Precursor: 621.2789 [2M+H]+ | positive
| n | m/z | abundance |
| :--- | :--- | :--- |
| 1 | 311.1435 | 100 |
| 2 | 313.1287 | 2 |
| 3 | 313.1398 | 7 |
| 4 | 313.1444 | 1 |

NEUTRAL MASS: 310.1351
FORMULA: C15H22N2O3S
INSTRUMENT: Bruker timsTOF Pro 2
COLLISION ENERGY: 20 eV
CCS: 247.2
